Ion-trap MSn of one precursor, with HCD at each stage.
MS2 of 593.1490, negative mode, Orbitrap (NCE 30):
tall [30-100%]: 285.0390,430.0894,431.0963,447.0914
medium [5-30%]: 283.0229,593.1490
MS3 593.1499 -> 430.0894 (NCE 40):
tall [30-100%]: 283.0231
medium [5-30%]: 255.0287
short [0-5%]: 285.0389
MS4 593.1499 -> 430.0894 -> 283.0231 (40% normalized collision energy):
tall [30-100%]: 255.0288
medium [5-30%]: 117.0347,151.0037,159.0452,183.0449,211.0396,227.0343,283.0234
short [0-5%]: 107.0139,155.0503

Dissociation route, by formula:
C27H29O15- -(C6H11O5)-> C21H18O10- -(C6H11O4)-> C15H7O6-
adduct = [M-H]-
formula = C27H30O15
np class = Shikimates and Phenylpropanoids > Flavonoids
smiles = CC1OC(Oc2cc(O)c3c(=O)c(OC4OC(CO)C(O)C(O)C4O)c(-c4ccc(O)cc4)oc3c2)C(O)C(O)C1O
